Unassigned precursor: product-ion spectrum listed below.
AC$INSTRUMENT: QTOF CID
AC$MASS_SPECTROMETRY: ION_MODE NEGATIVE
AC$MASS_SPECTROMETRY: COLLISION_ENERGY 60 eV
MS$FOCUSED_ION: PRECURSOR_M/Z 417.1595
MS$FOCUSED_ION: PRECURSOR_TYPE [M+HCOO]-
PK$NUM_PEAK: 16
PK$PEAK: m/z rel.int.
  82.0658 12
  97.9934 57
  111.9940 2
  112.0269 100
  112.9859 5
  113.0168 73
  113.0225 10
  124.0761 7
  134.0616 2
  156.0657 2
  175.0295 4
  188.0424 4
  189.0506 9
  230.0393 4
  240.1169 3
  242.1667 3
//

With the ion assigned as [M+HCOO]-, the free molecule has mass 417.1595 - 44.9982 = 372.1613.
10 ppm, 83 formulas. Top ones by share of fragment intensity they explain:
C19H24N4O2S -1.9 ppm, 98%
C12H21FN10OS +2.3 ppm, 100%
C19H21F5N2 -3.2 ppm, 99%
C10H23F2N8O3P +3.8 ppm, 100%
C17H23F3N4S +4.7 ppm, 99%
Fragment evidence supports C19H24N4O2S and C12H21FN10OS equally; accepted formula C19H24N4O2S at -1.9 ppm with RDBE 10.
Subformula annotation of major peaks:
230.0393 C11H8N3OS-, loss of C9H17NO3
189.0506 C10H9N2S-, loss of C10H16N2O4
188.0424 C10H8N2S-, loss of C10H17N2O4
124.0761 C7H10NO-, loss of C13H15N3O3S
113.0168 C4H5N2S-, loss of C16H20N2O4
112.0269 C4H4N2O2-, loss of C16H21N2O2S
82.0658 C5H8N-, loss of C15H17N3O4S
Annotation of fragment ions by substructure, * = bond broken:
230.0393 *N(*)C(=O)c1cccc(-n2ccnc2SC)c1
189.0506 *c1cccc(-n2ccnc2SC)c1
188.0424 *c1cccc(-n2ccnc2SC)c1
113.0168 *n1ccnc1SC
Pretty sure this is C=C(CC)CN(CC(=O)NC)C(=O)c1cccc(-n2ccnc2SC)c1 - formula checks out as C19H24N4O2S.
